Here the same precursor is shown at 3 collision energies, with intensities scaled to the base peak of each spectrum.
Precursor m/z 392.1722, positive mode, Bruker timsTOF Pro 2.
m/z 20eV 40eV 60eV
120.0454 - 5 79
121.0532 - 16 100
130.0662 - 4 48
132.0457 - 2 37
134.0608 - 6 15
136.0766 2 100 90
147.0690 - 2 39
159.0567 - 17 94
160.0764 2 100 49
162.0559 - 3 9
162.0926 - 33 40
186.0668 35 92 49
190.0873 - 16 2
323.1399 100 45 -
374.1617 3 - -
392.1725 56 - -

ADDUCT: [M+H]+
FRAGMENTS: 323.1399 C19H19N2O3+, 190.0873 C11H12NO2+, 186.0668 C10H8N3O+, 162.0926 C10H12NO+, 160.0764 C10H10NO+, 159.0567 C9H7N2O+, 136.0766 C8H10NO+, 134.0608 C8H8NO+
FORMULA: C21H21N5O3
SMILES: COc1ccccc1N1CCC(NC(=O)c2ccccc2Cn2cncn2)C1=O
NAME: N-[1-(2-methoxyphenyl)-2-oxopyrrolidin-3-yl]-2-[(1H-1,2,4-triazol-1-yl)methyl]benzamide
